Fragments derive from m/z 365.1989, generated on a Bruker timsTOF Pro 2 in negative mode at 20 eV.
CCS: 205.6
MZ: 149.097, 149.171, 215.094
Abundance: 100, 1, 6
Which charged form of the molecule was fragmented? [M-H]-. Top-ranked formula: C21H26N4O2. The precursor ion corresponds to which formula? C21H25N4O2-. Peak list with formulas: 215.094 C11H11N4O-; 149.097 C10H13O-. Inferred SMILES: Cc1cc2ncc(C(=O)NCCOc3ccc(C(C)(C)C)cc3)c(C)n2n1.
